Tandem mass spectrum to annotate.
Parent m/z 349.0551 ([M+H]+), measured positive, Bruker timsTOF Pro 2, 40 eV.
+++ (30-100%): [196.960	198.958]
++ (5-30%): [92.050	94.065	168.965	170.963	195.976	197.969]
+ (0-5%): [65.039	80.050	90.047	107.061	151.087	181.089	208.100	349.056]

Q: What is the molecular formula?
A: C16H17BrN2O2
Q: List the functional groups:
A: amide; alcohol; benzene ring; pyridine; aryl bromide
Q: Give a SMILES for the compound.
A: Cc1ccc(Br)c(C(=O)N(CCO)Cc2cccnc2)c1
